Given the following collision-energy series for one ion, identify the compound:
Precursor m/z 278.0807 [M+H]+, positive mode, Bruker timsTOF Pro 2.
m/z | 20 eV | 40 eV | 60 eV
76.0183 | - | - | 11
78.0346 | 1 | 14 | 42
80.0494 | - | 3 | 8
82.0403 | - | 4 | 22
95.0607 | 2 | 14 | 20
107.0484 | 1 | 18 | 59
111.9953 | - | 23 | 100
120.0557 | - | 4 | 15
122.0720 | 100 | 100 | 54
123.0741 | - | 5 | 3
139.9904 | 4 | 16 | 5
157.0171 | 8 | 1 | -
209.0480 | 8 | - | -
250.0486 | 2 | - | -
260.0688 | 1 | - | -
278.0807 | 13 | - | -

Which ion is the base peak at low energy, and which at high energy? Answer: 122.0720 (C6H8N3+) and 111.9953 (C5H3ClN+), respectively.
What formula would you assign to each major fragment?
139.9904 C6H3ClNO+; 122.0720 C6H8N3+; 120.0557 C6H6N3+; 111.9953 C5H3ClN+; 95.0607 C5H7N2+; 82.0403 C3H4N3+; 78.0346 C5H4N+; 76.0183 C5H2N+
Formula:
C12H12ClN5O
Please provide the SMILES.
c1(C2(NC(=O)c3ccc(Cl)cn3)CCC2)nnc[nH]1
